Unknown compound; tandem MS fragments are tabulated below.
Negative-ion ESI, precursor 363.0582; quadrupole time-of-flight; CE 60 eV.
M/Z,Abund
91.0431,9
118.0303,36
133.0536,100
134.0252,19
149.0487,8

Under [M-H]-, neutral M equals 363.0582 + 1.0073 = 364.0655 Da.
formula_candidates=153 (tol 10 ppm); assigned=C17H17ClN2O3S; error=+1.7 ppm; rdbe=10
Going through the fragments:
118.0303 C7H4NO-, loss of C10H12ClNO2S
91.0431 C6H5N-, loss of C11H11ClNO3S
The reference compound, CC(=O)Nc1ccc(S(=O)(=O)N2CCC2c2ccc(Cl)cc2)cc1, has the formula C17H17ClN2O3S.
